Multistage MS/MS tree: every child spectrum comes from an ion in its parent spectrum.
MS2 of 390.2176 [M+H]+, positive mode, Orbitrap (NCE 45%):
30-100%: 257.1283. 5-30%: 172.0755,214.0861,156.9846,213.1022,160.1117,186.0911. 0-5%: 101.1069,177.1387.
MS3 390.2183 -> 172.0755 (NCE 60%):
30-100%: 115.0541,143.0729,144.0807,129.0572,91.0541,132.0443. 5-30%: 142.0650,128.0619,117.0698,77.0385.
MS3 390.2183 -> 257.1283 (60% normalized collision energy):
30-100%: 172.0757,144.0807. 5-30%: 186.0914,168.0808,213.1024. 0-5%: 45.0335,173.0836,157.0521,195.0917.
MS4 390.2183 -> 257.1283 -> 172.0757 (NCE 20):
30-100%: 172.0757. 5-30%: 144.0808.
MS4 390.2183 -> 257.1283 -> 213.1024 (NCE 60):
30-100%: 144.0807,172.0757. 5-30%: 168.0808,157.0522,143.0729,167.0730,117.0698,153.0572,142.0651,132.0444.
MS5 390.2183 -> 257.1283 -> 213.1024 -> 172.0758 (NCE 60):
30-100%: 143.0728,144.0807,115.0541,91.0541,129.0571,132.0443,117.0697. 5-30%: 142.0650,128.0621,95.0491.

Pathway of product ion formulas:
C24H28N3O2+ -(C13H18N2O)-> C11H10NO+
C24H28N3O2+ -(C9H11N)-> C15H17N2O2+ -(C4H7NO)-> C11H10NO+
C24H28N3O2+ -(C9H11N)-> C15H17N2O2+ -(C2H4O)-> C13H13N2O+ -(C2H3N)-> C11H10NO+
- Which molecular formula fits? C24H27N3O2
- Resolved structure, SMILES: c12ccc(C)cc1[nH]c(=O)c(CCC(=O)NCCN1CCc3ccccc3C1)c2
- What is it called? 3-(2-HYDROXY-7-METHYLQUINOLIN-3-YL)-N-[2-(1,2,3,4-TETRAHYDROISOQUINOLIN-2-YL)ETHYL]PROPANAMIDE
